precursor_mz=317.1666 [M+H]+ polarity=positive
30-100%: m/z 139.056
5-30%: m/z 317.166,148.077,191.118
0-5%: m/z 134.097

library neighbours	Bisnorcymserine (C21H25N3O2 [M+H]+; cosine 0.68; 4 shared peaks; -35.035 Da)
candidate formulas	C18H21FN2O2 (+2.0 ppm), C18H24N2OS (-5.1 ppm), C13H19F3N6 (-9.5 ppm); 33 CHNOPSFCl formulas within 10 ppm
formula	C18H21FN2O2
precursor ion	C18H22FN2O2+
smiles	COc1ccc(CN(C)C(=O)c2cccc(N(C)C)c2)cc1F
instrument	Bruker timsTOF Pro 2
collision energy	20 eV
ccs	178.6
